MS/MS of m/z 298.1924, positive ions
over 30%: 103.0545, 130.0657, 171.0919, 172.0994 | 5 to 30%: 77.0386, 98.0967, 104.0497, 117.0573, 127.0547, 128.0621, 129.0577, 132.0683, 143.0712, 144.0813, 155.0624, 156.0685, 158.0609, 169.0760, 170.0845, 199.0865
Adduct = [M+H]+
Neutral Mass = 297.1841
Formula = C18H23N3O
Smiles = Cc1cc(C)nn1-c1ccc(C(=O)N2CCCCCC2)cc1
Instrument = Bruker timsTOF Pro 2
Collision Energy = 60 eV
Ccs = 181.2
